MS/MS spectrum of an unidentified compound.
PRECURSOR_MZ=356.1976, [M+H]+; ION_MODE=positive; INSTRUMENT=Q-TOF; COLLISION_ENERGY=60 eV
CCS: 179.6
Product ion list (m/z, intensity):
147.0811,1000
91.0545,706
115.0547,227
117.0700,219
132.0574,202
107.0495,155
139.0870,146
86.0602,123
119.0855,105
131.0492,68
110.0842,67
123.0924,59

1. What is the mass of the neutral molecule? 355.1896
2. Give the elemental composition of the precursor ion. C20H26N3O3+
3. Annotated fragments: 147.0811 C10H11O+; 132.0574 C7H6N3+; 117.0700 C9H9+; 115.0547 C9H7+; 91.0545 C7H7+
4. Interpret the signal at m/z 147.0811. C10H11O+
5. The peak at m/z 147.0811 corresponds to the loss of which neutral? C10H15N3O2
6. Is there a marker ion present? 107.0495 = hydroxybenzyl, 91.0545 = benzyl/tropylium
7. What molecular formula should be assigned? C20H25N3O3
8. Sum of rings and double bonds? 10
9. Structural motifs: amide; methoxy; benzene ring; morpholine; pyrazole
10. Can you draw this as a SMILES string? COc1ccc2c(c1)C(C(=O)N1CCOCC1c1c(C)n[nH]c1C)CC2
